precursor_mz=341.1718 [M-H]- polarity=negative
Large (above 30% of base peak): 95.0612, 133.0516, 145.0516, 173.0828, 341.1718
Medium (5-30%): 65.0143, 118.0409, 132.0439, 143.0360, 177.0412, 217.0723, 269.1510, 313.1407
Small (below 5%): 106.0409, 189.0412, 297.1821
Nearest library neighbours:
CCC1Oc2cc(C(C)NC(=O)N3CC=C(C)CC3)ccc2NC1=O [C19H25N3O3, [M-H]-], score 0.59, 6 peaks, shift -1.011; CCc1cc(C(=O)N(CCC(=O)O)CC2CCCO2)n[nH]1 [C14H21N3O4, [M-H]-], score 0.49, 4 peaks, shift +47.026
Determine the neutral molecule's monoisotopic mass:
342.1804
Based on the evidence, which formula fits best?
C17H22N6O2
Formula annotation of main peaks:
313.1407 C15H17N6O2-; 217.0723 C10H9N4O2-; 173.0828 C9H9N4-; 145.0516 C7H5N4-; 143.0360 C7H3N4-; 133.0516 C6H5N4-; 132.0439 C6H4N4-; 95.0612 C5H7N2-
Neutral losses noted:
C2H4 (ethylene) to 313.1407
Rings/DBs:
10
Proposed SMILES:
CCn1c(NCCCn2nc(C)cc2C)nc2cc(C(=O)O)cnc21
Instrument:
Orbitrap ID-X, MSn scans merged into one pseudo-MS2
Energy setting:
NCE 20/40/45/60 merged
